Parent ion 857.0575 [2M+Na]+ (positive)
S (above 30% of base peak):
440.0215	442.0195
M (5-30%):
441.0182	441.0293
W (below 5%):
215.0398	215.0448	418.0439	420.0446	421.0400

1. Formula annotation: C18H16BrN3O4
2. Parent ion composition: C36H32Br2N6NaO8+
3. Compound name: 3-(4-bromophenyl)-3-[2-(2-oxo-2,3-dihydro-1H-1,3-benzodiazol-1-yl)acetamido]propanoic acid
4. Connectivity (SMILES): O=C(O)CC(NC(=O)Cn1c(=O)[nH]c2ccccc21)c1ccc(Br)cc1
5. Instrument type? Bruker timsTOF Pro 2
6. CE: stepped 20/40/60 eV
